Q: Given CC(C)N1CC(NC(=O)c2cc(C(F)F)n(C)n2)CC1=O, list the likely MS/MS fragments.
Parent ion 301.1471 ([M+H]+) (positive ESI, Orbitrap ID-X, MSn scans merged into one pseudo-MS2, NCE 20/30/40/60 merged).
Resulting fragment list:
#Ion m/z	INTENSITY %	ion
41.0385	4	C3H5+
56.0494	18	C3H6N+
84.0442	73	C4H6NO+
126.0911	100	C7H12NO+
159.0364	2	C6H5F2N2O+
176.0629	2	C6H8F2N3O+
177.0471	5
301.1472	10	C13H19F2N4O2+
